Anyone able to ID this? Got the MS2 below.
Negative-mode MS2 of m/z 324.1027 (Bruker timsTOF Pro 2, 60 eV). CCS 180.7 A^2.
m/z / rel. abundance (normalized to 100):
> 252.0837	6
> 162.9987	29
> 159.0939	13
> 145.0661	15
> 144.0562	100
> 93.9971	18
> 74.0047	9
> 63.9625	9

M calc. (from [M-H]-): 324.1027 + 1.0073 = 325.1100 Da
Of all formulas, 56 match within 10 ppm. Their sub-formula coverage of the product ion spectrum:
C12H13F2N7O2 +0.3 ppm, 95%
C14H19N3O4S +1.1 ppm, 100%
C9H20ClN7O2S +3.7 ppm, 96%
C13H22F2NO2PS +7.0 ppm, 97%
Formula C14H19N3O4S matches the most product ion signal (+1.1 ppm, 7 rings plus double bonds).
Working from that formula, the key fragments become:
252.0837 C11H14N3O2S-, loss of C3H4O2
162.9987 C7H3N2OS-, loss of C7H15NO3
159.0939 C10H11N2-, loss of C4H7NO4S
93.9971 CH4NO2S-, loss of C13H14N2O2
63.9625 O2S-, loss of C14H18N3O2
ID: CC(C)n1ncc2cc(S(=O)(=O)N(C)CCC(=O)O)ccc21  FORMULA: C14H19N3O4S
